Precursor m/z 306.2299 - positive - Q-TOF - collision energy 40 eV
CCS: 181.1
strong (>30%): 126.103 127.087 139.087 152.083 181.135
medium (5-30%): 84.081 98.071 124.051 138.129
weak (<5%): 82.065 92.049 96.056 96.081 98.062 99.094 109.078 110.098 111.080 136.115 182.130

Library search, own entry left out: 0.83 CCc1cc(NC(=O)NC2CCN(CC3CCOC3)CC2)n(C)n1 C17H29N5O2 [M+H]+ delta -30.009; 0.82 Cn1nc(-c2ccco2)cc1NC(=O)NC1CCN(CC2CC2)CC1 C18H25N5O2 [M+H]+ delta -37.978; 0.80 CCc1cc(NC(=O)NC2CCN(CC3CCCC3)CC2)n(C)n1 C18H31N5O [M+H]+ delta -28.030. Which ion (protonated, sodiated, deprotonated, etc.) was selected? [M+H]+. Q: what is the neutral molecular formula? C16H27N5O. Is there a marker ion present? 84.081 = tetrahydropyridinium (piperidine type). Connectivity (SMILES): CCc1cc(NC(=O)NC2CCN(CC3CC3)CC2)n(C)n1.
